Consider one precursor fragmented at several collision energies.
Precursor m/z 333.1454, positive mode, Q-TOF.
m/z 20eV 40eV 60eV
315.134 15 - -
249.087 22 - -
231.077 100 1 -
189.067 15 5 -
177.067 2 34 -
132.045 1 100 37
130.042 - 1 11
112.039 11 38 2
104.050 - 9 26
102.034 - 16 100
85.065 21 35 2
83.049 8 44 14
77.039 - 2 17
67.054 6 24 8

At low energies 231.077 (C12H11N2O3+) dominates the spectrum; 102.034 (C7H4N+) does so at high energies.
Adduct: [M+H]+
Fragments: 315.134 C17H19N2O4+; 249.087 C12H13N2O4+; 231.077 C12H11N2O3+; 189.067 C10H9N2O2+; 177.067 C9H9N2O2+; 132.045 C8H6NO+; 112.039 C5H6NO2+; 104.050 C7H6N+
Formula: C17H20N2O5
Smiles: N#Cc1ccc(OCC(=O)N(CCC(=O)O)C2CCOCC2)cc1
